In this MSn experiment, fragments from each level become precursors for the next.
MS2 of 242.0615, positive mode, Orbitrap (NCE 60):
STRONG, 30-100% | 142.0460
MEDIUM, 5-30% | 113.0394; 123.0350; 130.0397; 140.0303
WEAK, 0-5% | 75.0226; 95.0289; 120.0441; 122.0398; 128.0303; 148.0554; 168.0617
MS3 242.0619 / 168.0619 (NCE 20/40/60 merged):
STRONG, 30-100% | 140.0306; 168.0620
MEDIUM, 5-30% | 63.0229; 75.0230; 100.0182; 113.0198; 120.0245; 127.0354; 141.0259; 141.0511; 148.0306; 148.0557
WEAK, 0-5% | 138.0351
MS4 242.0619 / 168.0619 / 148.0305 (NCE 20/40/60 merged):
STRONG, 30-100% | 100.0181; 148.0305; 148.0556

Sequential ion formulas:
C11H10F2NO3+, minus C2H2O3 gives C9H8F2N+
{"adduct": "[M+H]+", "formula": "C11H9F2NO3", "name": "1-(2,6-difluorophenyl)-5-oxopyrrolidine-3-carboxylic acid", "smiles": "O=C(O)C1CC(=O)N(c2c(F)cccc2F)C1"}
